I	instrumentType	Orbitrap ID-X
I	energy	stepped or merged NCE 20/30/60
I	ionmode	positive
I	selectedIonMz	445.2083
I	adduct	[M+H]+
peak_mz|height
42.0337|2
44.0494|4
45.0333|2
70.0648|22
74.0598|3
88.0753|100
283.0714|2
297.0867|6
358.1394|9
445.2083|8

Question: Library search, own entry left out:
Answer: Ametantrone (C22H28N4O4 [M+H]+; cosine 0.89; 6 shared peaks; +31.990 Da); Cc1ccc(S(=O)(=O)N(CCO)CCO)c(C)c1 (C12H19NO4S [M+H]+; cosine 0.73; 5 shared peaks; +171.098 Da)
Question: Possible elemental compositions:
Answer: C22H28N4O6 (+0.3 ppm), C15H33FN6O4S2 (+4.8 ppm), C12H26F6N8O3 (-4.9 ppm); 80 CHNOPSFCl formulas within 5 ppm
Question: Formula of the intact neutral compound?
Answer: C22H28N4O6
Question: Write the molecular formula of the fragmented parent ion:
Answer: C22H29N4O6+
Question: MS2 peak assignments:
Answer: 358.1394 C18H20N3O5+; 88.0753 C4H10NO+; 70.0648 C4H8N+
Question: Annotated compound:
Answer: mitoxantrone
Question: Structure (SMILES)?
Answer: O=C1c2c(O)ccc(O)c2C(=O)c2c(NCCNCCO)ccc(NCCNCCO)c21
